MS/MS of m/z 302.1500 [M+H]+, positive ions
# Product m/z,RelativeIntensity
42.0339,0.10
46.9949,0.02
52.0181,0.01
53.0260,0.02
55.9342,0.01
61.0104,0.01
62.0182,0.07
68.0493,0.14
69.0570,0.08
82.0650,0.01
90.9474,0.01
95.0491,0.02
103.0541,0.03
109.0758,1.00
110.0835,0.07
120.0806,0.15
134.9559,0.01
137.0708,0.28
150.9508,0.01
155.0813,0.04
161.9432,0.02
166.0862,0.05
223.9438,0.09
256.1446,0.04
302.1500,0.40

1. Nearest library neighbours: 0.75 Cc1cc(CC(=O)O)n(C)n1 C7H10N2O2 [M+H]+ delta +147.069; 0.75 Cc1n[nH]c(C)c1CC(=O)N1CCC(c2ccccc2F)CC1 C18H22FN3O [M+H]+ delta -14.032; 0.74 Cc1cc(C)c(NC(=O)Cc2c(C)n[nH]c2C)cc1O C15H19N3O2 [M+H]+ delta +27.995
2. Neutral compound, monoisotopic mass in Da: 301.1426
3. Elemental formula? C16H19N3O3
4. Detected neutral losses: CH2O2 (formic acid (or H2O + CO)) to 256.1446
5. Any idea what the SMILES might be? Cc1n[nH]c(C)c1CC(=O)NC(Cc1ccccc1)C(=O)O
6. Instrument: Orbitrap ID-X, MSn scans merged into one pseudo-MS2
7. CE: NCE 20/30/40/60 merged
